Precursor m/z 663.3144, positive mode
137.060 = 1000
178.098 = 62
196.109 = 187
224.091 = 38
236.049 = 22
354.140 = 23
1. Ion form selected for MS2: [2M+H]+
2. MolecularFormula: C17H21N3O4
3. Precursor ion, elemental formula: C34H43N6O8+
4. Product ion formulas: 196.109 C9H14N3O2+; 178.098 C9H12N3O+; 137.060 C8H9O2+
5. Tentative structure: Cc1oc(C)c(C(=O)N2CCCCC2c2[nH]ncc2C(=O)O)c1C
6. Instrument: Bruker timsTOF Pro 2
7. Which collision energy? 60 eV
8. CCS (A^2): 242.6
